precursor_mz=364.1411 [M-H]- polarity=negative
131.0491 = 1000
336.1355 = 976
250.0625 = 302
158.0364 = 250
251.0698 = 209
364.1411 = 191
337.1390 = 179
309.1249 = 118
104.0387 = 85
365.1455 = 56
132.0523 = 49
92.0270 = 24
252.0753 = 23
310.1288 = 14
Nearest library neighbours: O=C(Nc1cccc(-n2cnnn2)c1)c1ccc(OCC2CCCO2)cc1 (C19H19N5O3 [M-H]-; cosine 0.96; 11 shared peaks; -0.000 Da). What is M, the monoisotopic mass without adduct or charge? 365.1488. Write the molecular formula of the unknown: C19H19N5O3. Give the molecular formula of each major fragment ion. 251.0698 C16H11O3-, 131.0491 C9H7O-. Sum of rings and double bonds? 13. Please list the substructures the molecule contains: amide, benzene ring. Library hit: 4-[(oxolan-2-yl)methoxy]-N-[4-(1H-1,2,3,4-tetrazol-1-yl)phenyl]benzamide. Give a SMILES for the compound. O=C(Nc1ccc(-n2cnnn2)cc1)c1ccc(OCC2CCCO2)cc1. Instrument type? Bruker timsTOF Pro 2. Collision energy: stepped 20/40/60 eV. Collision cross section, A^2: 201.2.
